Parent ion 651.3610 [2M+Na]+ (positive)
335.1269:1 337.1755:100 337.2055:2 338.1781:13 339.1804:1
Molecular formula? C16H22N6O. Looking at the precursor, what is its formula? C32H44N12NaO2+. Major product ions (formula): 337.1755 C16H22N6NaO+. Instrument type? Bruker timsTOF Pro 2. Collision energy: 60 eV. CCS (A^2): 245.3.
